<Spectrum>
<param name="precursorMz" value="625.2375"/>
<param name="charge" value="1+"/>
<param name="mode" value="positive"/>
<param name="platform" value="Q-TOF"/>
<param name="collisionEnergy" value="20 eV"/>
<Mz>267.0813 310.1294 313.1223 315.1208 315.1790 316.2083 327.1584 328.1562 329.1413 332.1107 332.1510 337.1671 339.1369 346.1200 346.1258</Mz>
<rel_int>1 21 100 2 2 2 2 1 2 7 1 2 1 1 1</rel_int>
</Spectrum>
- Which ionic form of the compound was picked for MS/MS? [2M+H]+
- What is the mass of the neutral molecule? 312.1144
- Candidate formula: C14H20N2O4S
- Report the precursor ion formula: C28H41N4O8S2+
